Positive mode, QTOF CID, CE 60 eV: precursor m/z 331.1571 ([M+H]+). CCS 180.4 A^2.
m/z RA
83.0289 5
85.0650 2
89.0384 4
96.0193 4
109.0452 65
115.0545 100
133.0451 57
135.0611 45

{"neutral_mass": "330.1492", "precursor_ion": "C17H20FN4O2+", "fragments": "133.0451 C9H6F+, 115.0545 C9H7+, 109.0452 C7H6F+", "diagnostic_ions": "109.0452 = fluorobenzyl", "formula": "C17H19FN4O2", "rdbe": "10", "groups": "amide; benzene ring; aryl fluoride", "smiles": "CC1(Cn2cc(C(=O)N3CCC3c3ccccc3F)nn2)COC1", "name": "4-[2-(2-fluorophenyl)azetidine-1-carbonyl]-1-[(3-methyloxetan-3-yl)methyl]-1H-1,2,3-triazole"}
